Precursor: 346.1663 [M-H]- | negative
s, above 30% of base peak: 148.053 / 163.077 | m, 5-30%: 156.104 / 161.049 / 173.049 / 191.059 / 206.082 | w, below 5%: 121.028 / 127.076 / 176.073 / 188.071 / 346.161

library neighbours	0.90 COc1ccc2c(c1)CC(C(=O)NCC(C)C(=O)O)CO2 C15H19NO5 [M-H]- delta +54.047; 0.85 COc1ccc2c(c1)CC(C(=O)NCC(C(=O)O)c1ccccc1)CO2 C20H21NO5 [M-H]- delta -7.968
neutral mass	347.1733
formula	C19H25NO5
smiles	COc1ccc2c(c1)CC(C(=O)NCC1(C(=O)O)CCCCC1)CO2
instrument	Bruker timsTOF Pro 2
collision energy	40 eV
ccs	195.7
